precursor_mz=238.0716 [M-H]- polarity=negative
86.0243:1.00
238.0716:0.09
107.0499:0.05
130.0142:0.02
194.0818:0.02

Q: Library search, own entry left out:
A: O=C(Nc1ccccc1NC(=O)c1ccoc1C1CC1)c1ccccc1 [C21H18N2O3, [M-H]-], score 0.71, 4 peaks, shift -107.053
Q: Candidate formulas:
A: C9H15F2NO2S (-1.2 ppm), C6H14ClN5O3 (+1.5 ppm), C11H13NO5 (-2.1 ppm), C7H9F4N5 (-2.2 ppm), C12H14FNOS (+3.6 ppm)
Q: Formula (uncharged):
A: C11H13NO5
Q: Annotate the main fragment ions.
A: 107.0499 C7H7O-; 86.0243 C3H4NO2-
Q: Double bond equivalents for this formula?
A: 6
Q: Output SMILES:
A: NC(C(=O)O)C(OCc1ccccc1)C(=O)O
Q: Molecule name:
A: Dl-tboa
Q: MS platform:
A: Orbitrap ID-X, MSn scans merged into one pseudo-MS2
Q: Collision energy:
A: NCE 20/30/40/60 merged
